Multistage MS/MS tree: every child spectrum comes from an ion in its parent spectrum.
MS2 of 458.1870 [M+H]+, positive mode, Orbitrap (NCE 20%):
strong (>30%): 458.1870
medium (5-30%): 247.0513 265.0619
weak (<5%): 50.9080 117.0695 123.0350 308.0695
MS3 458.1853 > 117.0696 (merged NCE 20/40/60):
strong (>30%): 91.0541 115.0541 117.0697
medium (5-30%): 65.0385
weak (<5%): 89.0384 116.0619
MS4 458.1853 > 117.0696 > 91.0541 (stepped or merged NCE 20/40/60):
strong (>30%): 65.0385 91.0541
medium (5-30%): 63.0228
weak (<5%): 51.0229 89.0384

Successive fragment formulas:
C27H25FN3O3+ -(C18H16FN3O3)-> C9H9+ -(C2H2)-> C7H7+
{"formula": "C27H24FN3O3", "smiles": "COc1cc(=O)n(-c2ccc(F)cc2)nc1C(=O)NCCC(c1ccccc1)c1ccccc1"}
